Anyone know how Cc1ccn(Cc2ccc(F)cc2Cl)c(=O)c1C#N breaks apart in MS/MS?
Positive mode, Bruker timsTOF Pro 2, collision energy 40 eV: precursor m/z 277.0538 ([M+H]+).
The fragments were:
107.0294 6 | 108.0374 4 | 116.9902 2 | 143.0062 100
